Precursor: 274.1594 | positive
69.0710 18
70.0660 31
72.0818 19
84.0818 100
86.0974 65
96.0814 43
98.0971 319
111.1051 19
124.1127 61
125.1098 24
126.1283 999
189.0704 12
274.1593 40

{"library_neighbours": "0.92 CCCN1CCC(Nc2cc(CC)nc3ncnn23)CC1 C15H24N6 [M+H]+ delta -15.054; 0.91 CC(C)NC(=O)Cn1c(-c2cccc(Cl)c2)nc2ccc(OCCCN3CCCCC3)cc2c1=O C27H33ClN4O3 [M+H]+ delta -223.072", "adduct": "[M+H]+", "formula": "C12H23N3O2S", "precursor_ion": "C12H24N3O2S+", "fragments": "126.1283 C8H16N+; 124.1127 C8H14N+; 98.0971 C6H12N+; 86.0974 C5H12N+; 84.0818 C5H10N+", "smiles": "CC(CN1CCCCC1)NS(=O)(=O)CCCC#N", "instrument": "Bruker timsTOF Pro 2", "collision_energy": "40 eV"}
